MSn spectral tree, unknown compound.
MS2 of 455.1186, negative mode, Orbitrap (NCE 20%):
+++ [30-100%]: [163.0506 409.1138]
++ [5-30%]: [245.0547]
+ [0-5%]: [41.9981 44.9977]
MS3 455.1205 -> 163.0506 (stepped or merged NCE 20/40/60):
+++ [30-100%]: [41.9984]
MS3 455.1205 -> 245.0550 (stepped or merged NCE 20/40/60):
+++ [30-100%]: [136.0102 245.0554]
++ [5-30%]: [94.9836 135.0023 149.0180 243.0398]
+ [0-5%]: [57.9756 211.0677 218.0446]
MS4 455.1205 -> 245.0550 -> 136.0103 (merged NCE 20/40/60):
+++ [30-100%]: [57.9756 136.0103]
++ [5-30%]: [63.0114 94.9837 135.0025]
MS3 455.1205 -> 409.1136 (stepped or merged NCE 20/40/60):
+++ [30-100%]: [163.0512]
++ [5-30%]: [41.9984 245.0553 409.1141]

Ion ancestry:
C22H20FN4O4S- -(C14H13FN2O2S)-> C8H7N2O2-
C22H20FN4O4S- -(C9H10N2O4)-> C13H10FN2S- -(C7H6F)-> C6H4N2S-
C22H20FN4O4S- -(CH2O2)-> C21H18FN4O2S-
What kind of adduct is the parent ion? [M+HCOO]-
Which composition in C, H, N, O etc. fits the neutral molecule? C21H19FN4O2S
Inferred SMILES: c1cc(F)ccc1Cn1nc(C)c2cc(C(=O)NCCc3ccc(=O)[nH]c3)sc21
